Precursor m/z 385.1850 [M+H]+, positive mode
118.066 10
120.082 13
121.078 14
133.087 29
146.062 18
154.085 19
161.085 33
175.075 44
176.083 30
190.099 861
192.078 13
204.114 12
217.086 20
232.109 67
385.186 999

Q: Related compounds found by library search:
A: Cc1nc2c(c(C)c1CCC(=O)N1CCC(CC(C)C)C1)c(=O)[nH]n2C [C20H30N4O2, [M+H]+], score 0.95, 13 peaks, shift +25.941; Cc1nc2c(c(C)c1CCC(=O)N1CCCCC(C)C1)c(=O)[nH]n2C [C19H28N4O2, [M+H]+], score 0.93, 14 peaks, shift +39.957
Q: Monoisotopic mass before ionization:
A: 384.1773
Q: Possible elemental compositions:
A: C13H29N4O7P (+0.9 ppm), C18H23F3N4O2 (+1.1 ppm), C18H26F2N4OS (-4.7 ppm), C20H24N4O4 (-5.3 ppm), C19H32Cl2F2O (-5.5 ppm); 81 CHNOPSFCl formulas within 10 ppm
Q: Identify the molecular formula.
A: C18H23F3N4O2
Q: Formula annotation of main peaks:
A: 232.109 C12H14N3O2+
Q: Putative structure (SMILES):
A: Cc1nc2c(c(C)c1CCC(=O)N1CCCC(C(F)(F)F)C1)c(=O)[nH]n2C
Q: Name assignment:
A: 1,4,6-trimethyl-5-{3-oxo-3-[3-(trifluoromethyl)piperidin-1-yl]propyl}-1H,2H,3H-pyrazolo[3,4-b]pyridin-3-one
Q: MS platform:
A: Bruker timsTOF Pro 2
Q: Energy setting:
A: 20/40/60 eV combined
Q: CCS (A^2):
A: 183.5
